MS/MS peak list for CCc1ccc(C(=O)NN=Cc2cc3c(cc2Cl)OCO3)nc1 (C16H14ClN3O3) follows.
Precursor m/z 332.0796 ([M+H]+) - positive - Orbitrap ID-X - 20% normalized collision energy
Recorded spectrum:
| m/z | rel. int. | ion |
|---|---|---|
| 124.0756 | 11 |  |
| 133.0759 | 8 | C8H9N2+ |
| 151.0866 | 9 | C8H11N2O+ |
| 152.0706 | 36 |  |
| 182.0004 | 7 | C8H5ClNO2+ |
| 296.1032 | 3 | C16H14N3O3+ |
| 332.0795 | 100 | C16H15ClN3O3+ |
